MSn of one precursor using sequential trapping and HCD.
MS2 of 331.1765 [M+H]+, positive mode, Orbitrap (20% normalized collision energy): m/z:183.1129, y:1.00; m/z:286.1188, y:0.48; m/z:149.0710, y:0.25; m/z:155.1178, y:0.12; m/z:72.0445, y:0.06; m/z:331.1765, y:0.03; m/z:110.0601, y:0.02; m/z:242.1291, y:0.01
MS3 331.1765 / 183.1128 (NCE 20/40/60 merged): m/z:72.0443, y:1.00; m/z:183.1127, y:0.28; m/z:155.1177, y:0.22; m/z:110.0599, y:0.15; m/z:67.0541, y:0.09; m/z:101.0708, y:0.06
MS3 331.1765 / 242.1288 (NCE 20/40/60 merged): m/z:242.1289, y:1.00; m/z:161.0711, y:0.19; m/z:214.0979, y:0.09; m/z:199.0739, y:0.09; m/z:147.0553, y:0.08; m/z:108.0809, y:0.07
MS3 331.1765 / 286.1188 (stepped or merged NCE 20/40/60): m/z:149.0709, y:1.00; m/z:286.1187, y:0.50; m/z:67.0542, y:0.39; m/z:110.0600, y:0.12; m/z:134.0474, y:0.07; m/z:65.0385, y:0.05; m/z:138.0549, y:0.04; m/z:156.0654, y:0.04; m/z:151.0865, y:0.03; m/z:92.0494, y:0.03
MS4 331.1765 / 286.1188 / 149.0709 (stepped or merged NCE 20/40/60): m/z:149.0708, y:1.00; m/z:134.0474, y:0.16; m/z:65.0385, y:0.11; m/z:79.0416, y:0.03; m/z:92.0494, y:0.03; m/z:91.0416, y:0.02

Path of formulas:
C17H23N4O3+, minus C8H8N2O gives C9H15N2O2+
C17H23N4O3+, minus C3H7NO2 gives C14H16N3O+
C17H23N4O3+, minus C2H7N gives C15H16N3O3+, minus C7H7NO2 gives C8H9N2O+
1. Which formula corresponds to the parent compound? C17H22N4O3
2. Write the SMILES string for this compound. CN(C)C(=O)N1CCC(C(=O)N(C)c2nc3ccccc3o2)CC1
